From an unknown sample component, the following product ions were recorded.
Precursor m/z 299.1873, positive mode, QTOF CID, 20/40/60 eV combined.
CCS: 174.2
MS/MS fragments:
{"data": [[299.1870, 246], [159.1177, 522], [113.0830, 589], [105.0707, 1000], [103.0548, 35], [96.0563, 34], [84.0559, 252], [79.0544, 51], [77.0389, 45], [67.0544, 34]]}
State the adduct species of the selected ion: [M+H]+. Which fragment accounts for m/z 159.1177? C12H15+. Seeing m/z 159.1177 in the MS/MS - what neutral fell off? C5H8N4O. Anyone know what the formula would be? C17H22N4O. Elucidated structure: Cc1cccc(C2(C(=O)NCc3nncn3C)CCCC2)c1.
